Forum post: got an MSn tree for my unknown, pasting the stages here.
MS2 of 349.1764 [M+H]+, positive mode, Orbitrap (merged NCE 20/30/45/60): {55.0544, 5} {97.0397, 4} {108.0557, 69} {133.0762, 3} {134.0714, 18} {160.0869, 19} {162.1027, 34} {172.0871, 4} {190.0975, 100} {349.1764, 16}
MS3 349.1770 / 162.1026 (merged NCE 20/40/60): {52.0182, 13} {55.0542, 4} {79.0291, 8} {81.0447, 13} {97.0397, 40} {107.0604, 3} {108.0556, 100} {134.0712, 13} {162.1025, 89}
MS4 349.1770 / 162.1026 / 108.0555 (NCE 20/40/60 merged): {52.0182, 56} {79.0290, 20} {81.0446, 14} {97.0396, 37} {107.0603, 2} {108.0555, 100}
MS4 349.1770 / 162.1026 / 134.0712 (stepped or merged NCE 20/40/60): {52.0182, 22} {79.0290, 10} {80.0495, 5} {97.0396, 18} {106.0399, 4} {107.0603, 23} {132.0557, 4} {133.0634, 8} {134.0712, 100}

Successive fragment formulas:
C19H21N6O+, minus C10H9N3O gives C9H12N3+, minus C4H6 gives C5H6N3+
C19H21N6O+, minus C10H9N3O gives C9H12N3+, minus C2H4 gives C7H8N3+
Question: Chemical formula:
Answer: C19H20N6O
Question: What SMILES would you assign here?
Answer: O=C(Nc1ccc(-c2cnc[nH]2)cc1)C1CCN(c2cnccn2)CC1
